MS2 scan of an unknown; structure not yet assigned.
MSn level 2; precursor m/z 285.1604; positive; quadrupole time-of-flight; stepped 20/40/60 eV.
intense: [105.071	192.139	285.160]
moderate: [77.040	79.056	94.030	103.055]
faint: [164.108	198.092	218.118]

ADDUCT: [M+H]+
FORMULA: C17H20N2O2
SMILES: O=C(c1ccc[nH]1)N(CCc1ccccc1)C1CCOC1
